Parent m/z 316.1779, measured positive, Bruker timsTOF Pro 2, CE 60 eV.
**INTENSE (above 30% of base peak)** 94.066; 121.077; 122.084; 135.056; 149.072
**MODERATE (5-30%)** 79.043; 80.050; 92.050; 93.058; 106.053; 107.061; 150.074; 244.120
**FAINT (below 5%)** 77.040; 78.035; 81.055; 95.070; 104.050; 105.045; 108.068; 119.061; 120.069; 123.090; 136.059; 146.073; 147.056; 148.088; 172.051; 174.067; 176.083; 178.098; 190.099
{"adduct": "[M+H]+", "neutral_mass": "315.1695", "precursor_ion": "C16H22N5O2+", "fragments": "149.072 C8H9N2O+, 135.056 C7H7N2O+, 122.084 C7H10N2+, 121.077 C7H9N2+, 80.050 C5H6N+", "formula": "C16H21N5O2", "rdbe": "9", "groups": "amide, aniline nitrogen, pyridine, pyrazole", "name": "6-(dimethylamino)-N-{1-[(oxolan-2-yl)methyl]-1H-pyrazol-4-yl}pyridine-3-carboxamide", "smiles": "CN(C)c1ccc(C(=O)Nc2cnn(CC3CCCO3)c2)cn1"}
